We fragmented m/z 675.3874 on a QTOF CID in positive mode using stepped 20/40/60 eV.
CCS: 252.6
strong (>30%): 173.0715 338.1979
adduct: [2M+H]+
formula: C19H23N5O
smiles: Cc1cc(C2CCCN(C(=O)c3ccc4c(c3)nc(C)n4C)C2)n[nH]1
